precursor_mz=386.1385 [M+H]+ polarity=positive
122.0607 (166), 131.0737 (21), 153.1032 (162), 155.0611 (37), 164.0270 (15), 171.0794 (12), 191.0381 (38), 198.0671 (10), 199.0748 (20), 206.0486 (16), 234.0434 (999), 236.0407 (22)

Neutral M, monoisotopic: 385.1306. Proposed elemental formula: C19H20ClN5O2. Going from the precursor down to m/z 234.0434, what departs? C8H12N2O. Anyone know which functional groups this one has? methoxy; urea; benzene ring; pyridine; pyrazole; aryl chloride. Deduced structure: COc1cccc(CN(C)C(=O)Nc2nn(-c3ccccc3Cl)cc2C)n1. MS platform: Bruker timsTOF Pro 2. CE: 40 eV. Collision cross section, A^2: 190.2.
